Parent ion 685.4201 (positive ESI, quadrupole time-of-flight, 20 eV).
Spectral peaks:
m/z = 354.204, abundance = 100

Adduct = [2M+Na]+
Formula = C20H29NO3
Fragments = 354.204 C20H29NNaO3+
